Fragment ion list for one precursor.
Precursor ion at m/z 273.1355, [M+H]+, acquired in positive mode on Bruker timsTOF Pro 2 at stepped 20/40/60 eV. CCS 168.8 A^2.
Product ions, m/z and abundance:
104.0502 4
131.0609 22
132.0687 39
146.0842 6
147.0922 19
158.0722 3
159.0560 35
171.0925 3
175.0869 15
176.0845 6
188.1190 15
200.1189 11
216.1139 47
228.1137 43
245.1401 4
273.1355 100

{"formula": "C14H16N4O2", "smiles": "Cc1cn2ccc(C(=O)NC3(C)CCNC3=O)cc2n1"}
